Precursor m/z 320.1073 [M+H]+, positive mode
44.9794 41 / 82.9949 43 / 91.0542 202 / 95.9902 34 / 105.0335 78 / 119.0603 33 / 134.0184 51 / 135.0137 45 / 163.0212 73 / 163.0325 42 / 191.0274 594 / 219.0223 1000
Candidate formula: C15H17N3O3S. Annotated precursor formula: C15H18N3O3S+. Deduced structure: O=C(CSc1ccc(-c2ccco2)nn1)NCC1CCCO1. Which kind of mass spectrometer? Orbitrap ID-X, MSn scans merged into one pseudo-MS2. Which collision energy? stepped or merged NCE 15/20/40/60.
